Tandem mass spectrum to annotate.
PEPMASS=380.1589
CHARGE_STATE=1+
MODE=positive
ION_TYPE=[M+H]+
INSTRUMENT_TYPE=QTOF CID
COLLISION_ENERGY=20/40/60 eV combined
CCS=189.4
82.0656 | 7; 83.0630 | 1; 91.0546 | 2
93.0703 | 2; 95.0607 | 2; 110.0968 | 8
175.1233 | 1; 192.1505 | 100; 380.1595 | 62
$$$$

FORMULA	C19H20F3N3O2
SMILES	C1C(c2ccnn2C)CC2CCC1N2C(=O)c1ccc(C(F)(F)F)cc1O
NAME	2-[3-(1-methyl-1H-pyrazol-5-yl)-8-azabicyclo[3.2.1]octane-8-carbonyl]-5-(trifluoromethyl)phenol
